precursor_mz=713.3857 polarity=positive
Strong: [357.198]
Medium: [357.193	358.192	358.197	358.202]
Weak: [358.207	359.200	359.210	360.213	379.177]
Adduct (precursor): [2M+H]+
Which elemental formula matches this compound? C21H25FN2O2
Instrument: Bruker timsTOF Pro 2
Collision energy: 20 eV
Collision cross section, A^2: 258.6
